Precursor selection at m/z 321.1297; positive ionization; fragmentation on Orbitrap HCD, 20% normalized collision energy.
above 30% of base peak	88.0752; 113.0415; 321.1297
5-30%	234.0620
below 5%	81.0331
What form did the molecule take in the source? [M+H]+. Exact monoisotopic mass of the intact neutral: 320.1228. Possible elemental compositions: C9H20F3N4O3P (-0.3 ppm), C15H23Cl2FN2 (+0.6 ppm), C13H24N2O3S2 (-1.3 ppm), C9H21FN2O9 (-2.1 ppm); 26 CHNOPSFCl formulas within 5 ppm. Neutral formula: C13H24N2O3S2. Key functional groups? tertiary amine, sulfonamide, thioether, morpholine. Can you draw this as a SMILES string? O=S(=O)(NCC1(N2CCOCC2)CCSCC1)C1CC1.
